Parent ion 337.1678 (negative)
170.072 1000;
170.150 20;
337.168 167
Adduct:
[M-H]-
Candidate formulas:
C11H24ClFN8O (+1.5 ppm), C19H22N4O2 (+2.4 ppm), C14H22F4N4O (+6.2 ppm), C12H19FN10O (+6.9 ppm), C16H26N4O2S (-7.6 ppm); 38 CHNOPSFCl formulas within 10 ppm
Identify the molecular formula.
C19H22N4O2
Elemental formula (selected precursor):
C19H21N4O2-
Give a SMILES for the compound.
O=C(Nc1cnc(-c2ccccc2)nc1)NC1CCOC(C2CC2)C1
Which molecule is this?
3-(2-cyclopropyloxan-4-yl)-1-(2-phenylpyrimidin-5-yl)urea
Instrument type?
Bruker timsTOF Pro 2
CE:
20 eV
CCS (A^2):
194.5
